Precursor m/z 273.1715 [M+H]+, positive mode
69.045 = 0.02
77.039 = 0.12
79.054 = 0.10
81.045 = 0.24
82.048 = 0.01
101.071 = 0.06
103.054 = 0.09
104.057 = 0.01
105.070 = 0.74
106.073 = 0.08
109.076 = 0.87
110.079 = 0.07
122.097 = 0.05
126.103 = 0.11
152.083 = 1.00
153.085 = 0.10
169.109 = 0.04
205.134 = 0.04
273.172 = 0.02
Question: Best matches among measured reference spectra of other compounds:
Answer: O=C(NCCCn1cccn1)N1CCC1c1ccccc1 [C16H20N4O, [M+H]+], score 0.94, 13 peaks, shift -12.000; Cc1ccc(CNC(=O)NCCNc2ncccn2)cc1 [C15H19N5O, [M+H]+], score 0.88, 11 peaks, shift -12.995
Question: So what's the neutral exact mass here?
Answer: 272.1637
Question: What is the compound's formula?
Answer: C15H20N4O
Question: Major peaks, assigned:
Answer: 152.083 C7H10N3O+; 109.076 C6H9N2+; 105.070 C8H9+
Question: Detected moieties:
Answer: urea; benzene ring; pyrazole
Question: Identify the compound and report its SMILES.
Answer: CC(NC(=O)NCCCn1cccn1)c1ccccc1
Question: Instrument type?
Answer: Bruker timsTOF Pro 2
Question: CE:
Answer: stepped 20/40/60 eV
Question: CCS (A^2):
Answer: 162.2
